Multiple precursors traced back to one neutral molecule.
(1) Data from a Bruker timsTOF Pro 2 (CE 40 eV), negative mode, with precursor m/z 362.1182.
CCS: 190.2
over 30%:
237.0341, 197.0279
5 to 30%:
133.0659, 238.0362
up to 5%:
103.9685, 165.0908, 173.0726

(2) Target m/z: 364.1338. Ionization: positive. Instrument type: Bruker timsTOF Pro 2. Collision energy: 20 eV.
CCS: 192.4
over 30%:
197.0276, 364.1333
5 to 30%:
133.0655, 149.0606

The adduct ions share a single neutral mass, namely 363.1255 from 362.1182 as [M-H]-; 363.1265 from 364.1338 as [M+H]+.
Q: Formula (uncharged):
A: C17H21N3O4S
Q: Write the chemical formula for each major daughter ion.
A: from the [M-H]- precursor, 197.0279 C9H9O3S-, 133.0659 C9H9O-
Q: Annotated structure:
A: c1(NS(=O)(=O)c2ccc3c(c2)CC(C)O3)nnc(CC2CCCC2)o1
